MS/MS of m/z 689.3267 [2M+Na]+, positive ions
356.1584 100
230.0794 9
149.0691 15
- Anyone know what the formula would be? C17H23N3O4
- Determine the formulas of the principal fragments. 356.1584 C17H23N3NaO4+
- Contained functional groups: amide; benzene ring
- SMILES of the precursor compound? CCOc1ccc(-c2nonc2NC(=O)CC(C)C)cc1OCC
- Identified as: N-[4-(3,4-diethoxyphenyl)-1,2,5-oxadiazol-3-yl]-3-methylbutanamide
- Which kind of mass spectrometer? Bruker timsTOF Pro 2
- Which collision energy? 40 eV
- Collision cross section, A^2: 283.5
